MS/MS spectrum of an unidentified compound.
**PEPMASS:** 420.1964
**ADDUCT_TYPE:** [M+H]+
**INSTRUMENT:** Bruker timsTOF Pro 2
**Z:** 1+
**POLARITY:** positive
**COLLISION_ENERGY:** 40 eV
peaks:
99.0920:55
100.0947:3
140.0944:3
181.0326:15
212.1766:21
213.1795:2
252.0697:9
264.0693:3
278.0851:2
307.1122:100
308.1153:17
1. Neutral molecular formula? C21H29N3O4S
2. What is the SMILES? O=C(CSc1ccc2c(c1)OCCO2)N1CCN(CC(=O)N2CCCCC2)CC1
